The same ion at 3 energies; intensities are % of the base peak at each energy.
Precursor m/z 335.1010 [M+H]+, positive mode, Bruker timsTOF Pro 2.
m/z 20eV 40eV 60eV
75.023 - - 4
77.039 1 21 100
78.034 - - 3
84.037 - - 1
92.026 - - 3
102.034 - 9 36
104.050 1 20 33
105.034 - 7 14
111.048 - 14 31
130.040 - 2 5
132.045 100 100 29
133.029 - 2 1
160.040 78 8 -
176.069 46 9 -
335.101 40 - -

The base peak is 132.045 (C8H6NO+) when the collision energy is low and 77.039 (C6H5+) when it is high.
Q: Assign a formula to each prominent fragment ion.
176.069 C8H9F3N+, 160.040 C9H6NO2+, 132.045 C8H6NO+, 111.048 C6H6FN+, 104.050 C4H7FNO+, 102.034 C7H4N+, 77.039 C6H5+
What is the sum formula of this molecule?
C17H13F3N2O2
Any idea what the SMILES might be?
O=C(Cc1noc2ccccc12)N(CC(F)F)c1ccc(F)cc1
